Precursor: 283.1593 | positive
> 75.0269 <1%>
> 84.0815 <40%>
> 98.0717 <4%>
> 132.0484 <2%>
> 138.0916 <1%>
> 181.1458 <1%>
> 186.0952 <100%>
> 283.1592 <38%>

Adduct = [M+H]+
Formula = C13H22N4OS
Fragments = 186.0952 C9H16NOS+, 98.0717 C4H8N3+, 84.0815 C5H10N+
Diagnostic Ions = 84.0815 = tetrahydropyridinium (piperidine type)
Name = 1-[3-(3,5-dimethyl-1H-1,2,4-triazol-1-yl)piperidin-1-yl]-2-(methylsulfanyl)propan-1-one
Smiles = CSC(C)C(=O)N1CCCC(n2nc(C)nc2C)C1
Instrument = Bruker timsTOF Pro 2
Collision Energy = 20 eV
Ccs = 163.9
